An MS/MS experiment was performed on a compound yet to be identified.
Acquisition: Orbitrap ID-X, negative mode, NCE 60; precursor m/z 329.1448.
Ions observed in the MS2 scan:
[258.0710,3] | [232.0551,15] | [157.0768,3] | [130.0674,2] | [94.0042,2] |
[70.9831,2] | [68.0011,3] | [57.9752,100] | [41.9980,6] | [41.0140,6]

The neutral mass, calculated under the [M-H]- assumption, is 329.1448 + 1.0073 = 330.1521 Da.
Accurate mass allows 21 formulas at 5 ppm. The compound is C17H22N4OS (+2.0 ppm, 9 rings plus double bonds).
Peak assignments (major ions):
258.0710 C13H12N3OS-, loss of pyrrolidine (C4H9N)
232.0551 C11H10N3OS-, loss of C6H11N
41.9980 CNO-, loss of C16H21N3S; cyanate
The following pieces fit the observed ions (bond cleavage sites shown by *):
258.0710 *CCSc1nc(=O)c(Cc2ccccc2C)n[nH]1
232.0551 *Sc1nc(=O)c(Cc2ccccc2C)n[nH]1
It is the C17H22N4OS compound drawn as Cc1ccccc1Cc1n[nH]c(SCCN2CCCC2)nc1=O.
